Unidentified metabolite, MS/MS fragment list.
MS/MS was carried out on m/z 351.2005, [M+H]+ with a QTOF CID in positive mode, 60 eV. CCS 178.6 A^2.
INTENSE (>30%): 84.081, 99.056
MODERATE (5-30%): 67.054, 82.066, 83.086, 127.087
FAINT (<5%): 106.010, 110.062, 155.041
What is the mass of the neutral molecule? 350.1930. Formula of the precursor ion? C15H26F3N4O2+. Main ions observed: 127.087 C6H11N2O+, 99.056 C4H7N2O+, 84.081 C5H10N+. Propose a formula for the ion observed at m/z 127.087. C6H11N2O+. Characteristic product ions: 84.081 = tetrahydropyridinium (piperidine type). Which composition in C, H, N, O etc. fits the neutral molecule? C15H25F3N4O2. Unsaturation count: 4. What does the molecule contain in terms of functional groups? urea; piperidine; trifluoromethyl. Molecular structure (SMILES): C(=O)(NCC(F)(F)F)N1CCC(NC(=O)NC2CCCCC2)CC1.
